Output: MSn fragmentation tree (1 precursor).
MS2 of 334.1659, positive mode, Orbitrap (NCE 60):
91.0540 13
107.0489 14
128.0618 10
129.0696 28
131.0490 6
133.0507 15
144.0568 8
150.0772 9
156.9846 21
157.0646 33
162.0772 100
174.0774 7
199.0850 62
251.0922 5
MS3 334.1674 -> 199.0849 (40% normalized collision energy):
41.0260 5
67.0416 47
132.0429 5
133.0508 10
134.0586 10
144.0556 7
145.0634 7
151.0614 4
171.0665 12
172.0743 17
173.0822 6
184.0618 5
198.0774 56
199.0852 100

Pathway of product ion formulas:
C19H20N5O+ -(C9H11O)-> C10H9N5+
- What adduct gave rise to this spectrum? [M+H]+
- So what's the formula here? C19H19N5O
- What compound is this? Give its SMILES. N1(c2ncnc3c2cnn3C)CCCC2(C=Cc3ccccc3O2)C1
- Which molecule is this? 1'-{1-methyl-1H-pyrazolo[3,4-d]pyrimidin-4-yl}spiro[chromene-2,3'-piperidine]
